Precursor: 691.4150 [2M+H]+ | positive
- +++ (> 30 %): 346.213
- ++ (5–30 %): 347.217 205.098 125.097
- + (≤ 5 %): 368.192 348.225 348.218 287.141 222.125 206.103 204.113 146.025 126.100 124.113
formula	C19H27N3O3
fragments	346.213 C19H28N3O3+, 222.125 C11H16N3O2+, 205.098 C11H13N2O2+, 125.097 C8H13O+, 124.113 C8H14N+
groups	amide, urea, benzene ring
smiles	CC(C)NC(=O)Nc1cccc(C(=O)NC2(C)CCOC2C2CC2)c1
instrument	Bruker timsTOF Pro 2
collision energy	stepped 20/40/60 eV
ccs	265.5
